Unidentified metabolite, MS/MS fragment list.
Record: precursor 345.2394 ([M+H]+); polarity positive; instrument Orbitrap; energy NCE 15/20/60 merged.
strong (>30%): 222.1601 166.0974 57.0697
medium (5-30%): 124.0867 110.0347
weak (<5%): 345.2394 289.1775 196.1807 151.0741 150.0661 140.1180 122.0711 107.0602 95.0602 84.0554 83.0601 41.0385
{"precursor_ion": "C18H29N6O+", "formula": "C18H28N6O", "smiles": "Cc1nccc(CNC(=O)Nc2cc(C(C)(C)C)nn2C(C)(C)C)n1"}
